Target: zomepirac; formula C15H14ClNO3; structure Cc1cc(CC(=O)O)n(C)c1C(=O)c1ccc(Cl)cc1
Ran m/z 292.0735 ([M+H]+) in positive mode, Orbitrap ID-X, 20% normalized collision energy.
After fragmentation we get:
strong (>30%): 138.9944
medium (5-30%): 108.0806
weak (<5%): 292.0745 136.0756
